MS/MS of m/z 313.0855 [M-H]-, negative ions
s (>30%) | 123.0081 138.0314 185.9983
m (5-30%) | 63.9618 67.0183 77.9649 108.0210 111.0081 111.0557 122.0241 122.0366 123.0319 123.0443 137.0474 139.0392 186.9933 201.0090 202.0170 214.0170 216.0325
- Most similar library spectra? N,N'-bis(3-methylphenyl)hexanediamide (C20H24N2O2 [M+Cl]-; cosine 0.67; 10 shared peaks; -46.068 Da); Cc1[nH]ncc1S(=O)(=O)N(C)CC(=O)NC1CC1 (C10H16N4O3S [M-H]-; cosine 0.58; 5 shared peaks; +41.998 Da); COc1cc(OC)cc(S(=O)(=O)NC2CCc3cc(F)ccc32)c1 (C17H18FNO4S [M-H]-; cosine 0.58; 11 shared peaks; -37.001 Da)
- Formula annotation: C13H18N2O5S
- Annotate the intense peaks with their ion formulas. 185.9983 C7H6O4S-, 123.0443 C7H7O2-, 122.0366 C7H6O2-
- What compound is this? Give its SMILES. COc1ccc(S(=O)(=O)NCC(=O)NC2CC2)cc1OC
- Instrument: Orbitrap ID-X
- Energy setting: NCE 60
